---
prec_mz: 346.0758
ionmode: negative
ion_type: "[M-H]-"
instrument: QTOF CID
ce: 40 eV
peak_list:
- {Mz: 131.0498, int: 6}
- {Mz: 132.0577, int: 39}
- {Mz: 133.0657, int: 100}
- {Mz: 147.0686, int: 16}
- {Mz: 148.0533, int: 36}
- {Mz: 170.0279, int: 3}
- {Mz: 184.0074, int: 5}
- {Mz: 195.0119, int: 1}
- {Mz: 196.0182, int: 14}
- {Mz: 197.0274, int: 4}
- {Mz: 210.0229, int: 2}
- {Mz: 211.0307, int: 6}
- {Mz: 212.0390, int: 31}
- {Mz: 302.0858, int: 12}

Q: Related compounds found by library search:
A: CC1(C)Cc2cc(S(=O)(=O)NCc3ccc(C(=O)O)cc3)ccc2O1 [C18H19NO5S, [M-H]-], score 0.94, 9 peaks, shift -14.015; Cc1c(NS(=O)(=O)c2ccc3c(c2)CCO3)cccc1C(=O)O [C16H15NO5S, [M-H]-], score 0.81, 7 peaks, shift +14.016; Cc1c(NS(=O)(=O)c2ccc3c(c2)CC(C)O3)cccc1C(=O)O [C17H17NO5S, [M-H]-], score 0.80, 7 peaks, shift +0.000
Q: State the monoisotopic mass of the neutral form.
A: 347.0827
Q: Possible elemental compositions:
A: C17H17NO5S (+1.0 ppm), C10H12ClF2N9O (+2.7 ppm), C18H10FN5O2 (+3.5 ppm), C15H14ClF4N3 (+5.3 ppm), C17H18ClN3OS (-8.2 ppm); 85 CHNOPSFCl formulas within 10 ppm
Q: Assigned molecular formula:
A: C17H17NO5S
Q: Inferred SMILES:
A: O=C(O)c1cccc(CNS(=O)(=O)c2ccc3c(c2)CCCO3)c1
